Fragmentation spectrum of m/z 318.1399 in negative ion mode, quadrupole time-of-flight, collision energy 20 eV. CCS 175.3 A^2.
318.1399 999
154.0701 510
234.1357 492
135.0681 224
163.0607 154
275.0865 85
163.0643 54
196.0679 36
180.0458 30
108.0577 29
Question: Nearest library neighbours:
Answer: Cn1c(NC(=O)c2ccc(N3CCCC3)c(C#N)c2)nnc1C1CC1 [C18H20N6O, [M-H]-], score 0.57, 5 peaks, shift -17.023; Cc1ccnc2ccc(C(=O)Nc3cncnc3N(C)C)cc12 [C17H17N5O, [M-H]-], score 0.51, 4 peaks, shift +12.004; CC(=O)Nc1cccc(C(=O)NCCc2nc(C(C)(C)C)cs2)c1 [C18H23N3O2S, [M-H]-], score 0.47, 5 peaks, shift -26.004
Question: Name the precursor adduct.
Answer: [M-H]-
Question: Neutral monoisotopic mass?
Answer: 319.1467
Question: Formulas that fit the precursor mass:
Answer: C15H21N5OS (+1.6 ppm), C9H23F2N5O3S (-5.6 ppm), C14H25NO5S (+5.7 ppm), C17H19F2N3O (-7.7 ppm); 31 CHNOPSFCl formulas within 10 ppm
Question: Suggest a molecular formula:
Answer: C15H21N5OS
Question: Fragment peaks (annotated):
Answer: 275.0865 C12H13N5OS-; 234.1357 C11H16N5O-; 163.0607 C7H7N4O-; 154.0701 C8H12NS-; 135.0681 C6H7N4-
Question: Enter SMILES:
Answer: CC(C)C(NC(=O)NCc1nnc2n1CCC2)c1cccs1
